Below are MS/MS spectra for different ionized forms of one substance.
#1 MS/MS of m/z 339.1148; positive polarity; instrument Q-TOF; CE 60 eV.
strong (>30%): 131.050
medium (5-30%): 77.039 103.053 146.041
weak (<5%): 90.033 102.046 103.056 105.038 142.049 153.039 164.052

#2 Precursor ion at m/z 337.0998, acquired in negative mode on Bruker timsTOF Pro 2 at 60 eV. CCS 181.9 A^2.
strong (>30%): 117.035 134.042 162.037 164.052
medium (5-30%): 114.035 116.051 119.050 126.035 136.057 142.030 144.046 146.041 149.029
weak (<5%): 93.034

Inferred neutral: 338.1075 from 339.1148 as [M+H]+; 338.1071 from 337.0998 as [M-H]-
formula: C19H15FN2O3
fragments: from the [M-H]- precursor, 164.052 C9H7FNO-; 162.037 C9H5FNO-; 149.029 C8H4FNO-; 134.042 C8H5FN-; 117.035 C8H5O-
smiles: O=C1CC(C(=O)NCc2cc3ccccc3o2)c2ccc(F)cc2N1
